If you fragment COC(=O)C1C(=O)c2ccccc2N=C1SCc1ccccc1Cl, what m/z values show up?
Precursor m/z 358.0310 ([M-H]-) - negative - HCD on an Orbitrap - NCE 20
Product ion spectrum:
189.0238;23
202.0494;4 "C11H8NO3-"
221.0133;2
233.0134;7
290.0262;8 "C17H8NO2S-"
326.0024;6 "C17H9ClNO2S-"
358.0284;100 "C18H13ClNO3S-"
